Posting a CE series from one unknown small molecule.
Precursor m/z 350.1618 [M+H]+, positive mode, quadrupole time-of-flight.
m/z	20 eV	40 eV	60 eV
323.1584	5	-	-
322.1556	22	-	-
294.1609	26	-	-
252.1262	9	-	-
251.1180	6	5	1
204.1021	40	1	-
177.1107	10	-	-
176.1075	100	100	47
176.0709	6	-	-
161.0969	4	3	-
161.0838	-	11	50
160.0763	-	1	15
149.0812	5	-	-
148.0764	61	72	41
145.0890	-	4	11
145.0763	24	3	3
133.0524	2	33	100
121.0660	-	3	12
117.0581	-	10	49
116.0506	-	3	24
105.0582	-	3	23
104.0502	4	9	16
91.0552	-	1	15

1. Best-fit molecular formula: C19H19N5O2
2. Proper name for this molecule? 1-(5-methoxy-2,3-dihydro-1H-indol-1-yl)-2-(5-phenyl-2H-1,2,3,4-tetrazol-2-yl)propan-1-one
3. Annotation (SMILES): COc1ccc2c(c1)CCN2C(=O)C(C)n1nnc(-c2ccccc2)n1
